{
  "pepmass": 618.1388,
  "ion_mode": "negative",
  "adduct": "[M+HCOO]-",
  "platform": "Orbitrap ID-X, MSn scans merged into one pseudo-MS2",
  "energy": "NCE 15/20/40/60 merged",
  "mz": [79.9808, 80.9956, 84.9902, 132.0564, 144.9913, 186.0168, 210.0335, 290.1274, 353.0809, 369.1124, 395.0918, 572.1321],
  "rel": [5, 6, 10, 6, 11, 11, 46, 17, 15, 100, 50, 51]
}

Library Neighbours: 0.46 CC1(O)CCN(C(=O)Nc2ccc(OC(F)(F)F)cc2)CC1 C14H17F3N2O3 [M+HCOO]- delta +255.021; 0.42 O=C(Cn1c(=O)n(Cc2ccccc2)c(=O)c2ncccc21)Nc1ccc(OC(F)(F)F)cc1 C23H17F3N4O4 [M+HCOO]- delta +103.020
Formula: C25H22F3N7O4S
Fragments: 572.1321 C25H21F3N7O4S-, 132.0564 C7H6N3-, 84.9902 CF3O-, 79.9808 H2NO2S-
Class: Amines
Smiles: CN(c1ccc(NC(=O)Nc2ccc(OC(F)(F)F)cc2)cc1)c1ccnc(Nc2cccc(S(N)(=O)=O)c2)n1
